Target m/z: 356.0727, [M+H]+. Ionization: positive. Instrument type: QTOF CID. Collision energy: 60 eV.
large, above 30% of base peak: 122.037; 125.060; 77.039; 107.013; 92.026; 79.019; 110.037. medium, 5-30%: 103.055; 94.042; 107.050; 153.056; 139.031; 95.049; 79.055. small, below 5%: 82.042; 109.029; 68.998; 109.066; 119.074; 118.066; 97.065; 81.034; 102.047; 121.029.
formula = C16H18ClNO4S
smiles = COc1ccc(S(=O)(=O)NCCc2ccc(Cl)cc2)c(OC)c1
